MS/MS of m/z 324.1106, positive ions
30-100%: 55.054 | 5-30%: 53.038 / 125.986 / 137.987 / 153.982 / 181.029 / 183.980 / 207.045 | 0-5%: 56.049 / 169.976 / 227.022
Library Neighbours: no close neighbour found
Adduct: [M+H]+
Candidate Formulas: C13H14FN5O4 (+1.1 ppm), C15H18ClN3O3 (-1.1 ppm), C13H22FNO3S2 (+2.5 ppm), C11H19FN3O5P (-4.1 ppm); 27 CHNOPSFCl formulas within 5 ppm
Formula: C15H18ClN3O3
Smiles: O=C(c1ccc([N+](=O)[O-])cc1Cl)N1CCN(CC2CC2)CC1
Instrument: Orbitrap ID-X
Collision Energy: NCE 60
